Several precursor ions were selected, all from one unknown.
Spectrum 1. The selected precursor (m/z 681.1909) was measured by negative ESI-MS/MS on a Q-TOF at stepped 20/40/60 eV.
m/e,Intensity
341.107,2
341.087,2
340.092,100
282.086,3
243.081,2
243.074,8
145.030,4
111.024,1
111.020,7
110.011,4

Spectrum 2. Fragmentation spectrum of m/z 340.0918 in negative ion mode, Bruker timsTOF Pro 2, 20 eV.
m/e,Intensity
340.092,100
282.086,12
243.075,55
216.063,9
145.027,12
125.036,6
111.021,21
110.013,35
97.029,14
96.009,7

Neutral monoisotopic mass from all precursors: 341.0991 from 681.1909 as [2M-H]-, 341.0991 from 340.0918 as [M-H]-.
What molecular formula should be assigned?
C15H14F3N3O3
Note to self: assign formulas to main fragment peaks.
from the [2M-H]- precursor, 340.092 C15H13F3N3O3-; 111.020 C4H3N2O2-
Identify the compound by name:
2-(3,6-dioxo-1,2,3,6-tetrahydropyridazin-1-yl)-N-{1-[4-(trifluoromethyl)phenyl]ethyl}acetamide
Identify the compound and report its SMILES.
CC(NC(=O)Cn1[nH]c(=O)ccc1=O)c1ccc(C(F)(F)F)cc1
